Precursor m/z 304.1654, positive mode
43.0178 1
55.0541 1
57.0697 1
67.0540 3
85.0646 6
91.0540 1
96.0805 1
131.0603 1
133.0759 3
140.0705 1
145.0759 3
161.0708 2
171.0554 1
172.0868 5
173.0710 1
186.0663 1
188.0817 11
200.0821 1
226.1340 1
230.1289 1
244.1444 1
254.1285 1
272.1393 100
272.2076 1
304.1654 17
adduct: [M+H]+
neutral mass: 303.1583
formula: C16H21N3O3
rdbe: 8
smiles: COCc1nc2ccccc2n1CC(=O)NCC1CCCO1
instrument: Orbitrap ID-X
collision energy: 30% (normalized)
